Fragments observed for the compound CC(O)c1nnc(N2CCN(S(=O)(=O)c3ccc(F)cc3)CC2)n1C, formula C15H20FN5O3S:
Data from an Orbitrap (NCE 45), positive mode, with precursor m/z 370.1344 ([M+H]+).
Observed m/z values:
| peak_mz | Int. | assignment |
| ----- | ----- | ----- |
| 155.0925 | 100 | C6H11N4O+ |
| 143.0926 | 35 | C5H11N4O+ |
| 352.1235 | 22 | C15H19FN5O2S+ |
| 137.0820 | 20 | C6H9N4+ |
| 82.0650 | 17 |  |
| 80.0493 | 14 |  |
| 284.0866 | 12 |  |
| 123.0915 | 12 |  |
